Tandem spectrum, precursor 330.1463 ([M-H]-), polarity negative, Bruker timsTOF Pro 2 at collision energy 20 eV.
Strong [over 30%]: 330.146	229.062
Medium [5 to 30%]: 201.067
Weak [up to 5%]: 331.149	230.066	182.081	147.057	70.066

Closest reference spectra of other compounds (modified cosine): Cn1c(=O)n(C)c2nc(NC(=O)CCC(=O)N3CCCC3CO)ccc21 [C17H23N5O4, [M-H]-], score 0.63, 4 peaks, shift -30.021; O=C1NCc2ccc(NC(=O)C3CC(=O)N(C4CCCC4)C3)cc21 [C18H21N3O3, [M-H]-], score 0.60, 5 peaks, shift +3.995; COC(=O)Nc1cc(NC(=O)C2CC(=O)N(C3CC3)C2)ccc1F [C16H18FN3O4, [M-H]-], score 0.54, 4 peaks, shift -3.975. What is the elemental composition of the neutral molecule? C17H21N3O4. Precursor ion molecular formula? C17H20N3O4-. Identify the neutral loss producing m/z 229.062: C5H11NO. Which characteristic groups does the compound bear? amide; benzene ring. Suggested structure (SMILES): Cc1nc2cc(NC(=O)CCC(=O)N3CCCOCC3)ccc2o1.
